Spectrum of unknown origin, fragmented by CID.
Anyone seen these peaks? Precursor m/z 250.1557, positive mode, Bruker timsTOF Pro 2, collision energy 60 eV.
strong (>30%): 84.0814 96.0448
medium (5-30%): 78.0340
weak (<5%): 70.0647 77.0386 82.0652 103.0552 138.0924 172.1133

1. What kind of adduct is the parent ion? [M+H]+
2. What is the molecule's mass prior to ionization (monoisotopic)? 249.1477
3. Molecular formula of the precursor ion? C13H20N3O2+
4. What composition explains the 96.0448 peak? C5H6NO+
5. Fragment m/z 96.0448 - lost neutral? C8H14N2O
6. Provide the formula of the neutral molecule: C13H19N3O2
7. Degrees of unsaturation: 6
8. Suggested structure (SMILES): NC1CCCN(C(=O)CCn2ccccc2=O)C1
